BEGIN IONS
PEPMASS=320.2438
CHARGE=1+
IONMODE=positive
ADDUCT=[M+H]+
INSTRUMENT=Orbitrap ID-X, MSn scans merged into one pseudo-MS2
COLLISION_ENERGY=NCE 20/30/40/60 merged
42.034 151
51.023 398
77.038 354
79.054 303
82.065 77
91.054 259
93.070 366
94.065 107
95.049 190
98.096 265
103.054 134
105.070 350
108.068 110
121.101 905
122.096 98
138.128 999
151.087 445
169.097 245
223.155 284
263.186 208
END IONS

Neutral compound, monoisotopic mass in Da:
319.2372
Molecular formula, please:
C17H29N5O
Peak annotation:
223.155 C11H19N4O+; 151.087 C8H11N2O+; 138.128 C9H16N+; 121.101 C9H13+; 93.070 C7H9+; 79.054 C6H7+; 77.038 C6H5+; 51.023 C4H3+
Canonical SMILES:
CC1(C)CC(=NNC(=O)c2cc(C(C)(C)C)[nH]n2)CC(C)(C)N1
